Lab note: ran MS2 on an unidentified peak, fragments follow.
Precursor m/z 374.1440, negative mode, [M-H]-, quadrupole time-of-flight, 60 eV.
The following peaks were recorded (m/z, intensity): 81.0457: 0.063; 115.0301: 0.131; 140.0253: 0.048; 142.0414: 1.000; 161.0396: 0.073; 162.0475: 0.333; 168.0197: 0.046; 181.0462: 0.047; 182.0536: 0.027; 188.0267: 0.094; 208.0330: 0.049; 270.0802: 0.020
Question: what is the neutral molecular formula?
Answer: C18H19F2N5O2
Question: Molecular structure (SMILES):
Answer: Cc1c(C(=O)Nc2ccc3[nH]c(C(F)F)nc3c2)cnn1C1CCOCC1
